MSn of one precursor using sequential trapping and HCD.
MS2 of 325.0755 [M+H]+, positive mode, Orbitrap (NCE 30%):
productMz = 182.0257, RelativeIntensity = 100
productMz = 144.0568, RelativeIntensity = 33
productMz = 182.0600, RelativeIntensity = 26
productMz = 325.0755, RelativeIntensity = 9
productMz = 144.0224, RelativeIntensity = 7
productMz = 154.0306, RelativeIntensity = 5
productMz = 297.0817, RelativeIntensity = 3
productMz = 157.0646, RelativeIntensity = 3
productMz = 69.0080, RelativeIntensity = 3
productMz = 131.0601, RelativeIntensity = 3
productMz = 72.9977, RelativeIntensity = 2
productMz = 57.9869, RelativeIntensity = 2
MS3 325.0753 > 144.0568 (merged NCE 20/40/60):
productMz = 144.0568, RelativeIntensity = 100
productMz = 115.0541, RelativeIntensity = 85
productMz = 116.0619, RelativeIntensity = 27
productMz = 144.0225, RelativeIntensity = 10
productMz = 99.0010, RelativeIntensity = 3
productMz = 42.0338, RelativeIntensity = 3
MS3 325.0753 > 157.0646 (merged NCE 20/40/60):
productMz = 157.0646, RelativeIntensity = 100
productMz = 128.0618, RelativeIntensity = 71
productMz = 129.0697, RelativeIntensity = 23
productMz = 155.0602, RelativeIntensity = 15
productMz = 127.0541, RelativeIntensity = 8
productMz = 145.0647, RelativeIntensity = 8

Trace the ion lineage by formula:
C16H13N4O2S+ -(C6H5N4OS)-> C10H8O+
C16H13N4O2S+ -(C5H4N4OS)-> C11H9O+
1. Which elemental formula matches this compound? C16H12N4O2S
2. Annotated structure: Cc1nnc2sc(COc3ccc4ccccc4c3)nn2c1=O
